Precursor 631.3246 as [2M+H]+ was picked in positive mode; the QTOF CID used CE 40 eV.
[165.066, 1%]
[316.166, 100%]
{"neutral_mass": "315.1583", "formula": "C17H21N3O3", "smiles": "Cc1cc(CNC(=O)c2noc3c2CC(C)(C)CC3)cc(=O)[nH]1"}
